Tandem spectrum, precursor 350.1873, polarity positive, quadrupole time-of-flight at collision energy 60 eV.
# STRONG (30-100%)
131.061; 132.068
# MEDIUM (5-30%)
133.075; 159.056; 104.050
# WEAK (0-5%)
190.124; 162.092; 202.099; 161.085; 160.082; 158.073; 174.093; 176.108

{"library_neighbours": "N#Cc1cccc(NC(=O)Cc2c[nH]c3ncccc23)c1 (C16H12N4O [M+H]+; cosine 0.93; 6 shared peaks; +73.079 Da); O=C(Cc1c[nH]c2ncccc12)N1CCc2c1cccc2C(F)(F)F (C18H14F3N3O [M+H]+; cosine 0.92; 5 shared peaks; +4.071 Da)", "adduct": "[M+H]+", "candidate_formulas": "C21H23N3O2 (+2.9 ppm), C18H27ClF3N (+4.6 ppm), C10H23N9O5 (-6.3 ppm), C16H21F2N7 (-7.5 ppm); 38 CHNOPSFCl formulas within 10 ppm", "formula": "C21H23N3O2", "groups": "amide, methoxy, benzene ring, pyridine", "smiles": "COc1ccc2c(c1)CC(C)N(C(=O)Cc1c[nH]c3ncccc13)C2C"}
